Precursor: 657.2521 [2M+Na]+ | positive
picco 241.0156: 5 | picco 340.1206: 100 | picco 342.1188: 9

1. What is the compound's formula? C15H19N5OS
2. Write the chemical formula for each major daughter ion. 340.1206 C15H19N5NaOS+, 241.0156 C9H6N4NaOS+
3. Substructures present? amide; thioether; pyridine; piperidine
4. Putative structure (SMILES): CC1CCCCN1C(=O)CSc1n[nH]c(-c2ccccn2)n1
5. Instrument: Bruker timsTOF Pro 2
6. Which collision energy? stepped 20/40/60 eV
7. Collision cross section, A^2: 248.2
